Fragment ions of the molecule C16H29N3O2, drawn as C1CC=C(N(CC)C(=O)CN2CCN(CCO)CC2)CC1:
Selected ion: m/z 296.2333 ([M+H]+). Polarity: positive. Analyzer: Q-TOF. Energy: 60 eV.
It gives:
70.065  50 = C4H8N+
72.044  2 = C3H6NO+
72.081  3 = C4H10N+
82.065  8 = C5H8N+
83.061  14 = C4H7N2+
97.076  38 = C5H9N2+
98.084  91 = C5H10N2+
100.076  100 = C5H10NO+
111.092  3 = C6H11N2+
112.100  8 = C6H12N2+
128.094  9 = C6H12N2O+
143.119  12 = C7H15N2O+
